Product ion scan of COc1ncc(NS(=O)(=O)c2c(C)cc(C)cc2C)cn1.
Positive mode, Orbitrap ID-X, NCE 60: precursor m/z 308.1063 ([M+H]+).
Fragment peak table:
69.0444 [3] (C3H5N2+)
70.0522 [5]
83.0236 [10]
96.0552 [3] (C4H6N3+)
97.0392 [17] (C4H5N2O+)
98.0470 [58]
109.0266 [2] (C4H3N3O+)
110.0345 [47] (C4H4N3O+)
124.0502 [4] (C5H6N3O+)
125.0579 [100] (C5H7N3O+)
